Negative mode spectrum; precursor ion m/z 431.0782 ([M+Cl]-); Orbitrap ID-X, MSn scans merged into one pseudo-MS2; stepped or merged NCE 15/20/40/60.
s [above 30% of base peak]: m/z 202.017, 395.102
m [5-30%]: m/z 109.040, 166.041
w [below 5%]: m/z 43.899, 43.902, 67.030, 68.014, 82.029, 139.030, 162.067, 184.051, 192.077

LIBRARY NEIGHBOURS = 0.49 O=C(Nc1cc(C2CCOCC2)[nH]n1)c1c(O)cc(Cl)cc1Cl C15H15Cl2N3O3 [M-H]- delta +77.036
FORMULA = C19H17ClN6O2
SMILES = CC(=O)c1cc(C(=O)NC(C)Cn2ccc(-c3ccc(C#N)c(Cl)c3)n2)[nH]n1
